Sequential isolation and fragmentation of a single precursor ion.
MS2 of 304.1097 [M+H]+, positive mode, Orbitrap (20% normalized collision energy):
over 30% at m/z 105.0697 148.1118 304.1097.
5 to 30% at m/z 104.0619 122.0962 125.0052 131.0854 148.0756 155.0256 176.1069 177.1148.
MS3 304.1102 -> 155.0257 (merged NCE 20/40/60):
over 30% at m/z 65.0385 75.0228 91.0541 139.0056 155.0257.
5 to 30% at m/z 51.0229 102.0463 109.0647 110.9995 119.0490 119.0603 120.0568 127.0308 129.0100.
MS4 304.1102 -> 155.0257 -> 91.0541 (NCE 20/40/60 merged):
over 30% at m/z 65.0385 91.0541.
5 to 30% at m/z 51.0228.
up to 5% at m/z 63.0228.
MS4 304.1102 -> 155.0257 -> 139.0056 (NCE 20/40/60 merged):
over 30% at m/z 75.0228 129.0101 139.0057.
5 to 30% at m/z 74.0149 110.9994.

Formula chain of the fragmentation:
C17H19ClNO2+ -(C9H11NO)-> C8H8ClO+ -(CHClO)-> C7H7+
Which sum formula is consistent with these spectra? C17H18ClNO2
Molecular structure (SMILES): CC(Oc1ccccc1Cl)C(=O)NCCc1ccccc1
Which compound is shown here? 2-(2-chlorophenoxy)-N-(2-phenylethyl)propanamide
